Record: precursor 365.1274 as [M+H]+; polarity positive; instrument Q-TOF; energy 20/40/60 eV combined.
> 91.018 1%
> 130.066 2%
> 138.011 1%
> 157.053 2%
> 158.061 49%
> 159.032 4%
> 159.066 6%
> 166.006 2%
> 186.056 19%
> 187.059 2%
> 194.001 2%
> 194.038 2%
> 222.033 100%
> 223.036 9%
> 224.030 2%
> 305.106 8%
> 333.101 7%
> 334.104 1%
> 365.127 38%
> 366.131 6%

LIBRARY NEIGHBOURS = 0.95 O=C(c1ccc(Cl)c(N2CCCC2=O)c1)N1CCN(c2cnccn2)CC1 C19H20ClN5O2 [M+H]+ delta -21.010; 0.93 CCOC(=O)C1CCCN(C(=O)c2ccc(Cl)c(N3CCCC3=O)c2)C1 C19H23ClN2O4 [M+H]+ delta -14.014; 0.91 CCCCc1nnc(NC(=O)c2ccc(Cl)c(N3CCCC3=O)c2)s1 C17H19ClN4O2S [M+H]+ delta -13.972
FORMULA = C18H21ClN2O4
SMILES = COC(=O)C1CCN(C(=O)c2ccc(Cl)c(N3CCCC3=O)c2)CC1
